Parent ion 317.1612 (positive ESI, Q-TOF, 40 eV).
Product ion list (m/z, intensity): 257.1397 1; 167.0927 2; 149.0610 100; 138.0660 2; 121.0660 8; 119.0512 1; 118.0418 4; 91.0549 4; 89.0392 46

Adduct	[M+H]+
Formula	C16H20N4O3
Smiles	COCc1ccc(C(=O)N2CCCC(c3nc(=O)[nH][nH]3)C2)cc1
